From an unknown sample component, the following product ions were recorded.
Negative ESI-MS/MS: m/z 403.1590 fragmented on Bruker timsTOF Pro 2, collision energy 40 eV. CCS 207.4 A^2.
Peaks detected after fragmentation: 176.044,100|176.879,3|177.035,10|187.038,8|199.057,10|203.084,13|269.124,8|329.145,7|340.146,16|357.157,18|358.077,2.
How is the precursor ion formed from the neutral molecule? [M+HCOO]-
Peak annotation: 357.157 C16H20F3N4O2-, 176.044 C6H5F3N3-
Propose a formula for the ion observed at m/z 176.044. C6H5F3N3-
Can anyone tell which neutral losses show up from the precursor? CH2O2 (formic acid from the adduct) to 357.157
What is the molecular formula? C16H21F3N4O2
Unsaturation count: 7
Can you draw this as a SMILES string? Cc1cc(C(F)(F)F)nc(N2CCC(C3OCCC3C(N)=O)CC2)n1
